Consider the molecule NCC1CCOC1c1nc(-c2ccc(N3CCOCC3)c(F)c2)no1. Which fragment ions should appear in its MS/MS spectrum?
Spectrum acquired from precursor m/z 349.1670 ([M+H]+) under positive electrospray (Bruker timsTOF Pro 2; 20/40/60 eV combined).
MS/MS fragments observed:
```
{222.104, 100.0} C11H13FN3O+
{206.085, 2.6} C11H11FN2O+
{180.082, 5.3} C10H11FNO+
{178.078, 3.8} C9H9FN3+
{148.044, 2.1} C8H5FN2+
{137.063, 2.3} C8H8FN+
{136.056, 2.8} C8H7FN+
{135.048, 2.6} C8H6FN+
{128.071, 35.8}
{122.041, 3.0} C7H5FN+
{109.045, 6.4} C7H6F+
{100.076, 8.5} C5H10NO+
{71.050, 5.5} C4H7O+
```
Ion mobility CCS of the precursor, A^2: 193.4
